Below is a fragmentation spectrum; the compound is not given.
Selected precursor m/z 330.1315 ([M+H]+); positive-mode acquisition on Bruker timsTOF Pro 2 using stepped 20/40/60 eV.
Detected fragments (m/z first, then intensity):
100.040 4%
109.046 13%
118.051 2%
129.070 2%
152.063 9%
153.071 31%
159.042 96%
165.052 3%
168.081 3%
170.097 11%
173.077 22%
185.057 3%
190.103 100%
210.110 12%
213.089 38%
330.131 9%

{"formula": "C16H18F3NO3", "name": "2-methyl-2-({2-[2-(trifluoromethyl)phenyl]cyclopentyl}carbamoyl)acetic acid", "smiles": "C(F)(F)(F)c1ccccc1C1CCCC1NC(=O)C(C)C(=O)O"}
